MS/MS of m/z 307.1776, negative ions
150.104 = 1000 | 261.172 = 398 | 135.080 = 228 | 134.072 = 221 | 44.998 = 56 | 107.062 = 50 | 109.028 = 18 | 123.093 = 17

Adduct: [M+HCOO]-
Formula: C14H22N4O
Fragments: 261.172 C14H21N4O-, 150.104 C8H12N3-, 135.080 C7H9N3-, 134.072 C7H8N3-, 107.062 C6H7N2-
Rdbe: 6
Smiles: CC1CC(NC(=O)Nc2cnc(C(C)(C)C)nc2)C1
Instrument: Orbitrap ID-X, MSn scans merged into one pseudo-MS2
Collision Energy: stepped or merged NCE 15/20/40/60
